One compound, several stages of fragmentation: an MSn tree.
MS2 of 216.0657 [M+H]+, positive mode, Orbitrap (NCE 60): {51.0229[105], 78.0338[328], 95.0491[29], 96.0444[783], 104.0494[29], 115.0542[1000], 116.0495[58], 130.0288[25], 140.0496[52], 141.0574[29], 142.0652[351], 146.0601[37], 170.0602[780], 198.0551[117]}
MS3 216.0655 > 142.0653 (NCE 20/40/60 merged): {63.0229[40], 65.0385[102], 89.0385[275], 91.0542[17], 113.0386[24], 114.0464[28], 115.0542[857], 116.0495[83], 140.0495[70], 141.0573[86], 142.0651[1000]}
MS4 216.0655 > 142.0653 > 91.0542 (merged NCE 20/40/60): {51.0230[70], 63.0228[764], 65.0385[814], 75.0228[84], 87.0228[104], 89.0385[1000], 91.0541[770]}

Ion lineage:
C12H10NO3+ -(C2H2O3)-> C10H8N+ -(C3HN)-> C7H7+
{"formula": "C12H9NO3", "smiles": "O=C(O)c1ccccc1Oc1ccccn1", "name": "2-(pyridin-2-yloxy)benzoic acid"}
